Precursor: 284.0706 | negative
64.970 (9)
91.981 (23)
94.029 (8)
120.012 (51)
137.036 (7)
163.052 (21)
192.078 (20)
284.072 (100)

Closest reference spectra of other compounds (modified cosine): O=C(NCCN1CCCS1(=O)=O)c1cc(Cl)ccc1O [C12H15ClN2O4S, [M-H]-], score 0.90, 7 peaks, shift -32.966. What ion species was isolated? [M-H]-. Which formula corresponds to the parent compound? C11H15N3O4S. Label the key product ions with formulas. 192.078 C9H10N3O2-; 163.052 C8H7N2O2-; 137.036 C6H5N2O2-; 120.012 C3H6NO2S-; 94.029 C5H4NO-; 91.981 CH2NO2S-; 64.970 HO2S-. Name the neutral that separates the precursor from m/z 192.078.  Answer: C2H4O2S. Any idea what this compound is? N-[2-(1,1-dioxo-1lambda6,2-thiazolidin-2-yl)ethyl]-2-hydroxypyridine-3-carboxamide. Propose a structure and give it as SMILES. O=C(NCCN1CCCS1(=O)=O)c1cccnc1O. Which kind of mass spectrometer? Bruker timsTOF Pro 2. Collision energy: 20/40/60 eV combined. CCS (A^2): 159.7.
